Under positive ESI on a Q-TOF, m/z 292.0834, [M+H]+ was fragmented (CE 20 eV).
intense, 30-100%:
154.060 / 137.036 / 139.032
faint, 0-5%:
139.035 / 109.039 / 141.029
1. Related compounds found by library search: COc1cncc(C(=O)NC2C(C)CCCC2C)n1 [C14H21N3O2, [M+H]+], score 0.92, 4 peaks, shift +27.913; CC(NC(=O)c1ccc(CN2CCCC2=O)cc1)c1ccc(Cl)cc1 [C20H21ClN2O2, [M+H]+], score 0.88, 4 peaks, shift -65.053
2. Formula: C14H14ClN3O2
3. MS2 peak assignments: 154.060 C6H8N3O2+; 109.039 C5H5N2O+
4. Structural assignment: COc1ccc(C(=O)NC(C)c2cccc(Cl)c2)nn1
5. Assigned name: N-[1-(3-chlorophenyl)ethyl]-6-methoxypyridazine-3-carboxamide
